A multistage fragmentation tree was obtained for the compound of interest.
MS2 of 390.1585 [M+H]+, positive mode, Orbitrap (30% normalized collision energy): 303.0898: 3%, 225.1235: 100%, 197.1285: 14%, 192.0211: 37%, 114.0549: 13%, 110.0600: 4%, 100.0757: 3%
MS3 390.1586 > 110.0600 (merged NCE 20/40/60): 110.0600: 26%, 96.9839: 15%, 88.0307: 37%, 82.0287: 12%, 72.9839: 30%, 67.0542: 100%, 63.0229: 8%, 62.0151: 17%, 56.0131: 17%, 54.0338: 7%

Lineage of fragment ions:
C20H25ClN3O3+ -(C14H17ClN2O2)-> C6H8NO+
formula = C20H24ClN3O3
smiles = Cn1c(C(=O)N2CCCC(C(=O)N3CCOCC3)C2)c(Cl)c2ccccc21
